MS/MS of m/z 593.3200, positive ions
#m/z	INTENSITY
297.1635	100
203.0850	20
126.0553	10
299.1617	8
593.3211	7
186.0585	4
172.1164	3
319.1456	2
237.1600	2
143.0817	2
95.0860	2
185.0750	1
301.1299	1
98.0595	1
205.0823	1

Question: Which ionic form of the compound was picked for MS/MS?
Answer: [2M+H]+
Question: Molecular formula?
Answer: C15H24N2O2S
Question: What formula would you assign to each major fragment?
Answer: 203.0850 C8H15N2O2S+, 186.0585 C8H12NO2S+, 126.0553 C6H8NO2+
Question: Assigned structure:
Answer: C1CCCC2(C1)CN(C(=O)C1CCNC(=O)C1)CCS2
Question: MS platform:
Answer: Bruker timsTOF Pro 2
Question: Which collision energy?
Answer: stepped 20/40/60 eV
Question: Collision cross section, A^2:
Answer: 238.4
